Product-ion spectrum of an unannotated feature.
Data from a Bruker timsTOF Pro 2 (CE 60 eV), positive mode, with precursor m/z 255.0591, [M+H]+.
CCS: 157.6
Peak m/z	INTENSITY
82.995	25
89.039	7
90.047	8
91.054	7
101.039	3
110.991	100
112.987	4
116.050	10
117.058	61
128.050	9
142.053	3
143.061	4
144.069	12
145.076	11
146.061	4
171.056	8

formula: C14H10N2OS
groups: amide, benzene ring, pyridine, thiophene
smiles: O=C(Nc1cccc2ncccc12)c1cccs1
